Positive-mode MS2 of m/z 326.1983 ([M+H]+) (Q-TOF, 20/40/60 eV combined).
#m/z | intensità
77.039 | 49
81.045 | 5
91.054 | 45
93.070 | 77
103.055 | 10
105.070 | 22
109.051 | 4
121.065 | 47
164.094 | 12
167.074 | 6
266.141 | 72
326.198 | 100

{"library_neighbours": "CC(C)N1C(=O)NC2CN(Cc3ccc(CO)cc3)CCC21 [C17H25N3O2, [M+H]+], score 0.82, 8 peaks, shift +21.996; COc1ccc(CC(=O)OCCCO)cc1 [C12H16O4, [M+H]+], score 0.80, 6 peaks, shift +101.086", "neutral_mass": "325.1903", "candidate_formulas": "C18H23N5O (+2.3 ppm), C14H28FNO6 (+2.9 ppm), C12H25F2N5O3 (-4.7 ppm), C12H28ClN5O3 (+9.1 ppm); 21 CHNOPSFCl formulas within 10 ppm", "formula": "C18H23N5O", "fragments": "266.141 C15H16N5+; 121.065 C8H9O+; 93.070 C7H9+; 91.054 C7H7+; 77.039 C6H5+", "smiles": "O(Cc1ccccc1CNc1c(C)c(C)nc2ncnn12)C(C)C"}
